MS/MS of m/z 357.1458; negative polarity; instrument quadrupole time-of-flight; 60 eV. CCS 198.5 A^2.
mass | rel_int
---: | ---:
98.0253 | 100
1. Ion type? [M-H]-
2. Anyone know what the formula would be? C19H22N2O5
3. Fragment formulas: 98.0253 C4H4NO2-
4. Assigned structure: O=C(NC1(C(=O)O)CCCCC1)c1ccc(CN2C(=O)CCC2=O)cc1
5. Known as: 1-{4-[(2,5-dioxopyrrolidin-1-yl)methyl]benzamido}cyclohexane-1-carboxylic acid
